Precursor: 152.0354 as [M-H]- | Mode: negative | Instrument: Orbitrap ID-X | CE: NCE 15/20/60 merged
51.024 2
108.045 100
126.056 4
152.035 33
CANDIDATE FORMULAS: C7H7NO3 (+0.5 ppm), C5H9F2NS (+2.0 ppm)
FORMULA: C7H7NO3
FRAGMENTS: 108.045 C6H6NO-
CLASS: Pyridines and derivatives / Pyridinecarboxylic acids and derivatives
SMILES: Cn1cc(C(=O)O)ccc1=O
